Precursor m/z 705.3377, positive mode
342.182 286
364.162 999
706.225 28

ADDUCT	[2M+Na]+
FORMULA	C19H23N3O3
FRAGMENTS	364.162 C19H23N3NaO3+
INSTRUMENT	Bruker timsTOF Pro 2
COLLISION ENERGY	20 eV
CCS	253.9
